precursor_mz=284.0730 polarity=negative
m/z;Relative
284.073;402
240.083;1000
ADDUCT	[M-H]-
FORMULA	C16H12FNO3
PRECURSOR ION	C16H11FNO3-
GROUPS	carboxylic acid; amide; benzene ring; aryl fluoride
SMILES	O=C(O)c1ccc2c(c1)CCN2C(=O)c1ccccc1F
INSTRUMENT	Bruker timsTOF Pro 2
COLLISION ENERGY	20 eV
CCS	173.1
